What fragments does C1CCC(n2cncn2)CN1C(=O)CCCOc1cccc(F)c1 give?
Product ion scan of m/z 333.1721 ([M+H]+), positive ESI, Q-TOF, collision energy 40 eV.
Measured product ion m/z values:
84.081/100,
152.108/14,
221.141/11,
69.034/4,
264.140/2
Collision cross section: 166.9
